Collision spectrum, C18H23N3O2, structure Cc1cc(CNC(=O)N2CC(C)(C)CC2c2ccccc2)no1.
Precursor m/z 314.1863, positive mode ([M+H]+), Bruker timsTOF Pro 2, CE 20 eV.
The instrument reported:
m/z (Th)	I(rel) [%]	ion
91.0546	27	C7H7+
105.0338	5	C7H5O+
113.0712	41	C5H9N2O+
117.0703	5	C9H9+
145.0652	4	C10H9O+
159.1172	23	C12H15+
160.0760	3	C10H10NO+
174.1284	7	C12H16N+
176.1437	4	C12H18N+
202.1230	100	C13H16NO+
314.1866	19	C18H24N3O2+
